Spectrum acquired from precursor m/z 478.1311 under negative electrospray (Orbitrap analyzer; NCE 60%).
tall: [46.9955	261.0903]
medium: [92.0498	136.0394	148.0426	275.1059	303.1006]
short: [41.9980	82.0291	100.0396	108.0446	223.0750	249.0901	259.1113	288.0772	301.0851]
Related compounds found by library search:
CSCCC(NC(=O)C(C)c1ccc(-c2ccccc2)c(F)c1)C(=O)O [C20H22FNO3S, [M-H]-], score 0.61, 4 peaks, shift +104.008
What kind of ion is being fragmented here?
[M-H]-
Neutral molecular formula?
C26H25NO6S
What's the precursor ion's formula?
C26H24NO6S-
Give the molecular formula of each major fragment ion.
275.1059 C19H15O2-, 261.0903 C18H13O2-, 46.9955 CH3S-
What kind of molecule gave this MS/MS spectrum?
Benzofurans
Compound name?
EiM07-29218
Putative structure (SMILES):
CSCCC(NC(=O)Cc1c(C)c2cc3c(-c4ccc(C)cc4)coc3cc2oc1=O)C(=O)O
